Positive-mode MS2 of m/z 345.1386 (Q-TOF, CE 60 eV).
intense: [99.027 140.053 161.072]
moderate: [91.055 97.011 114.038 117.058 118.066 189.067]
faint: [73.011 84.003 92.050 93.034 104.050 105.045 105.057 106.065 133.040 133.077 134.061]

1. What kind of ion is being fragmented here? [M+H]+
2. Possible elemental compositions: C17H20N4O2S (+1.8 ppm), C16H24O6S (+5.7 ppm), C16H25Cl2F3 (+8.1 ppm), C17H25FO2S2 (+9.7 ppm); 72 CHNOPSFCl formulas within 10 ppm
3. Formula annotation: C17H20N4O2S
4. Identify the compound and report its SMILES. Cc1nc(C)c(C(C)NC(=O)c2cccc(N3CCNC3=O)c2)s1
5. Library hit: N-[1-(2,4-dimethyl-1,3-thiazol-5-yl)ethyl]-3-(2-oxoimidazolidin-1-yl)benzamide
